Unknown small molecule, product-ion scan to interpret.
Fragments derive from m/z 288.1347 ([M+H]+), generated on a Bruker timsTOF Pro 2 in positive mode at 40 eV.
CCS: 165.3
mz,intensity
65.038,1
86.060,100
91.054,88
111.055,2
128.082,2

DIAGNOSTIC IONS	91.054 = benzyl/tropylium
FORMULA	C15H17N3O3
GROUPS	amide, benzene ring, morpholine
SMILES	C1CN(C(=O)Cc2ccccc2)C(c2noc(C)n2)CO1
